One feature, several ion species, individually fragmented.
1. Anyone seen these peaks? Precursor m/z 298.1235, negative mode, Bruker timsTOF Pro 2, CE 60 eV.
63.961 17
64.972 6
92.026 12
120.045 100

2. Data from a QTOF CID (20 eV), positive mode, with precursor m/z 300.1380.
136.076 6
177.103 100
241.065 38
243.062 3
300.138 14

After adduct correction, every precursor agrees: 299.1308 from 298.1235 as [M-H]-, 299.1307 from 300.1380 as [M+H]+.
formula: C13H21N3O3S
fragments: from the [M+H]+ precursor, 241.065 C10H13N2O3S+, 177.103 C10H13N2O+, 136.076 C8H10NO+
smiles: CCN(C)S(=O)(=O)N1CCN(c2cccc(O)c2)CC1
name: N-ethyl-4-(3-hydroxyphenyl)-N-methylpiperazine-1-sulfonamide
